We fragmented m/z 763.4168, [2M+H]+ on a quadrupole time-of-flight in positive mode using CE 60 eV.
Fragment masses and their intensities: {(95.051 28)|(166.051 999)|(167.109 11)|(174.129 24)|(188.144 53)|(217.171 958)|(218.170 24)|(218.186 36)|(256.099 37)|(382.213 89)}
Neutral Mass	381.2052
Formula	C22H27N3O3
Fragments	382.213 C22H28N3O3+, 217.171 C14H21N2+, 166.051 C8H8NO3+
Smiles	c1(O)cc(C)n(CC(=O)N2CCC3(CCN(Cc4ccccc4)C3)C2)c(=O)c1
